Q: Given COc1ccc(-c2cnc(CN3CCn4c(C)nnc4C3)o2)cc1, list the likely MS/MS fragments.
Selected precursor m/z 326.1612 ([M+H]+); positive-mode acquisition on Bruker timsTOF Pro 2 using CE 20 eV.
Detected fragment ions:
133.0655 79
137.0830 30
138.0909 74
151.0983 28
188.0711 999
190.0867 35
326.1618 831
CCS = 177.9
